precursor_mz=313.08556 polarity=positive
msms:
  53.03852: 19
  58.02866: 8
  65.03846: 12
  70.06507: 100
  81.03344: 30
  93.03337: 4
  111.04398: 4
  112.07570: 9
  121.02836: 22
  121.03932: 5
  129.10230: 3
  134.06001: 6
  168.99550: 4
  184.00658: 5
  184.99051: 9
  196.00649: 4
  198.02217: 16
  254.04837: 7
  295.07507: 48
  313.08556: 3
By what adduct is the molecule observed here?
[M+H]+
What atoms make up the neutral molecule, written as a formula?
C13H16N2O5S
NEUTRAL_LOSSES:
H2O (water) to 295.07507
Which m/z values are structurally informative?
70.06507 = pyrrolinium (proline/pyrrolidine immonium)
Groups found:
carboxylic acid, amide, sulfonamide, benzene ring, pyrrolidine
Give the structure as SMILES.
CNC(=O)C1CCCN1S(=O)(=O)c1ccccc1C(=O)O
Instrument:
Orbitrap ID-X
CE:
NCE 15/20/60 merged
